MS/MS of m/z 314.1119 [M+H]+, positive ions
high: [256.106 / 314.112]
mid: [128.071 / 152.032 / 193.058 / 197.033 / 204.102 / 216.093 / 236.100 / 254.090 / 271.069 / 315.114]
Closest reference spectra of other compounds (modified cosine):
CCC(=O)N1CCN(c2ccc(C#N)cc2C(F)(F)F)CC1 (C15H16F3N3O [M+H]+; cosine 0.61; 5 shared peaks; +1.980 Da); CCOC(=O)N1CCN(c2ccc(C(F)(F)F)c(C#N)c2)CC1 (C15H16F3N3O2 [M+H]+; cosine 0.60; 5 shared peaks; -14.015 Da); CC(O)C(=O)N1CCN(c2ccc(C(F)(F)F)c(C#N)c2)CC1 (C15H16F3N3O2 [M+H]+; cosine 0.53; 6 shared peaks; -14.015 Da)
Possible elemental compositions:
C10H16N7O3P (-1.9 ppm), C14H14F3N3O2 (+2.6 ppm), C10H21Cl2N5O2 (-8.3 ppm), C17H11N7 (-9.5 ppm); 46 CHNOPSFCl formulas within 10 ppm
Formula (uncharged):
C14H14F3N3O2
MS2 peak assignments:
271.069 C12H10F3N2O2+; 256.106 C12H13F3N3+; 216.093 C12H11FN3+; 204.102 C12H14NO2+; 128.071 C6H10NO2+
Q: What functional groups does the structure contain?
amide; alcohol; aniline nitrogen; nitrile; benzene ring; piperazine; trifluoromethyl
Structural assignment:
C(=O)(CO)N1CCN(c2ccc(C(F)(F)F)c(C#N)c2)CC1
Record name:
5-[4-(2-hydroxyacetyl)piperazin-1-yl]-2-(trifluoromethyl)benzonitrile
Which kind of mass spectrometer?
Bruker timsTOF Pro 2
Collision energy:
20/40/60 eV combined
CCS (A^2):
171.8
